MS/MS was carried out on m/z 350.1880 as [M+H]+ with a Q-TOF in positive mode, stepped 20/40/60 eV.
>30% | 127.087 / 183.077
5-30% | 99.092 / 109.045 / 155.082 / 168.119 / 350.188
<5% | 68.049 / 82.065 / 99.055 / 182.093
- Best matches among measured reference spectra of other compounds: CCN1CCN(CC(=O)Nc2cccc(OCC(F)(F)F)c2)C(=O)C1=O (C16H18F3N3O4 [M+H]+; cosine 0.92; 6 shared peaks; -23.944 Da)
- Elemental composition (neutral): C18H24FN3O3
- Indicative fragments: 109.045 = fluorobenzyl
- Report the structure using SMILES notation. CCN1CCN(CC(=O)NCC(C)(C)c2ccccc2F)C(=O)C1=O
